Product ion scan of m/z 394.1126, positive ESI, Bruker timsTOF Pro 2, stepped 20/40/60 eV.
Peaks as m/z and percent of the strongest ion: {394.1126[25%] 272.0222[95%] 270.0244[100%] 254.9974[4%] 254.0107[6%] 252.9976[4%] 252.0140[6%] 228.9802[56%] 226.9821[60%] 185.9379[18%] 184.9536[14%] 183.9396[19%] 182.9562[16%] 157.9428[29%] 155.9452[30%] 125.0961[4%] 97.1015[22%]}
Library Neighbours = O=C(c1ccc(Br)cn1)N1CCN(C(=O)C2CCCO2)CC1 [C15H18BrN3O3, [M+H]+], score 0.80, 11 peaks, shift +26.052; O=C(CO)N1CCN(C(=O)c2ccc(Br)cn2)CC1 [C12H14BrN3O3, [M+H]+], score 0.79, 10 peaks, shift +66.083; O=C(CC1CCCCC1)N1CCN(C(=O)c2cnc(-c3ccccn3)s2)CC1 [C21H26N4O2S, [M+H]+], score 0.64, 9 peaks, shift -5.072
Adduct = [M+H]+
Formula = C18H24BrN3O2
Smiles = O=C(CC1CCCCC1)N1CCN(C(=O)c2ccc(Br)cn2)CC1
